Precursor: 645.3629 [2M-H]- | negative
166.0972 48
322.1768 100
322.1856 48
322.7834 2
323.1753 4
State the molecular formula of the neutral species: C16H25N3O4
Precursor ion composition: C32H49N6O8-
Structural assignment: CC(C)(C)n1cc(C(=O)NCC(C(=O)O)C2CCOCC2)cn1
Which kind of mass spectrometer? Bruker timsTOF Pro 2
CE: 60 eV
Collision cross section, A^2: 249.2
